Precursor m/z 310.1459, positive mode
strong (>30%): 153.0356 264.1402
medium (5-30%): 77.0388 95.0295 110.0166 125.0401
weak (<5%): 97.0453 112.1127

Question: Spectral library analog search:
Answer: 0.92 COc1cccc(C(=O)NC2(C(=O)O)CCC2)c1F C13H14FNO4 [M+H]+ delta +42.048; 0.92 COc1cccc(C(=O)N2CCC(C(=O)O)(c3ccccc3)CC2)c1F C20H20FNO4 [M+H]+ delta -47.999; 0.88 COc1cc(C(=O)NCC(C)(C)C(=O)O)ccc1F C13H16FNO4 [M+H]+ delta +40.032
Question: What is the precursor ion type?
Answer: [M+H]+
Question: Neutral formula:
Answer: C16H20FNO4
Question: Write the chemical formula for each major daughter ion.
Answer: 264.1402 C15H19FNO2+; 153.0356 C8H6FO2+; 125.0401 C7H6FO+
Question: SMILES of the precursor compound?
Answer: c1ccc(C(=O)NC2(C(=O)O)CCC(C)CC2)c(F)c1OC
Question: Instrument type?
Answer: Bruker timsTOF Pro 2
Question: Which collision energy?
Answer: stepped 20/40/60 eV
